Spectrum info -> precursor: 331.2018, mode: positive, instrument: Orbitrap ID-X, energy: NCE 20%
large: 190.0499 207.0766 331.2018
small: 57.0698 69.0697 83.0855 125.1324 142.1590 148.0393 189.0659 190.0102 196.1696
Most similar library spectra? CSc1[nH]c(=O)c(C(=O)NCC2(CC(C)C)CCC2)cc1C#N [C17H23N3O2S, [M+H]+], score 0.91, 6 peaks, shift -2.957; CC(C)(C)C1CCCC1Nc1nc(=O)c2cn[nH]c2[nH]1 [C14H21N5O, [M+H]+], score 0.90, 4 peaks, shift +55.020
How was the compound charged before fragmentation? [M+H]+
What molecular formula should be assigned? C19H26N2O3
Which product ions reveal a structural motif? 57.0698 = butyl cation
Class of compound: Organoheterocyclic compounds > Benzoxazoles > Benzoxazolones
Which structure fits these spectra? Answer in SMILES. CC1CC(NC(=O)CCn2c(=O)oc3ccccc32)CC(C)(C)C1
